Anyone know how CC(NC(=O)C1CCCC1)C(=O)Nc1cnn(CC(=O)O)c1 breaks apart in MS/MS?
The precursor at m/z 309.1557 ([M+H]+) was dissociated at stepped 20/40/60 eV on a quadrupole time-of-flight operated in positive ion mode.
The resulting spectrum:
69.0444 5 C3H5N2+
69.0700 35 C5H9+
96.0558 24 C4H6N3+
97.0647 13 C6H9O+
122.0708 12 C6H8N3+
140.1075 64 C8H14NO+
142.0617 100 C5H8N3O2+
168.1026 59 C9H14NO2+
213.0982 22 C8H13N4O3+
